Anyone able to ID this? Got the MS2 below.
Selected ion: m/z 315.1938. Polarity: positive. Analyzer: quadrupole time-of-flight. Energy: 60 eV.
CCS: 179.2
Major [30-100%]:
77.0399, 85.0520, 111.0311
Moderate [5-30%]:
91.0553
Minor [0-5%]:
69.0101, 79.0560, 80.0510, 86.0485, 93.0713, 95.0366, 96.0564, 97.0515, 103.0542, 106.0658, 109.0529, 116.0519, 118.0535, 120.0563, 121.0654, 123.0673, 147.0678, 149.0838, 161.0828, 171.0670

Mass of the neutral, [M+H]+ basis: 315.1938 - 1.0073 = 314.1865 Da
Tolerance 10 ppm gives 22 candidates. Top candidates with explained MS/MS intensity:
C13H23FN6O2 -0.4 ppm, 99%
C14H27N4O2P -2.0 ppm, 98%
C16H22N6O +3.2 ppm, 99%
C15H26N2O5 +7.5 ppm, 96%
C13H26N6OS -7.5 ppm, 98%
Coverage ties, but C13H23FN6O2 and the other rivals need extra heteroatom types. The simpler C16H22N6O is right (+3.2 ppm; RDBE 9).
How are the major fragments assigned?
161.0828 C8H9N4+, loss of C8H14N2O
123.0673 C5H7N4+, loss of C11H16N2O
111.0311 C3H3N4O+, loss of C13H20N2
95.0366 C3H3N4+, loss of C13H20N2O
91.0553 C7H7+, loss of C9H16N6O
85.0520 C2H5N4+, loss of C14H18N2O
77.0399 C6H5+, loss of C10H18N6O
Annotated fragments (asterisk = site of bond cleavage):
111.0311 *C(=O)Nc1ncn(*)n1
85.0520 *Nc1ncn(*)n1
With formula C16H22N6O, the structure that explains the spectrum is C#CCCC1(CCC(=O)Nc2ncn(C3CCCCC3)n2)N=N1.
